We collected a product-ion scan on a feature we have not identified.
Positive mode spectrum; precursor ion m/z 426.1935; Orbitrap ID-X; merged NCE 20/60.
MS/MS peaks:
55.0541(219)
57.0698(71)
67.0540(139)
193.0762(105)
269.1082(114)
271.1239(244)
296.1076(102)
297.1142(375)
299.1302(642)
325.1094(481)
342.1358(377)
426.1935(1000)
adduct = [M+H]+
precursor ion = C25H24N5O2+
diagnostic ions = 57.0698 = butyl cation
formula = C25H23N5O2
class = Phenylpyridines
smiles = c1cccc(-c2[nH]ncc2-c2ccnc(-c3ccc(C(=O)NC4CCOCC4)cc3)c2)n1
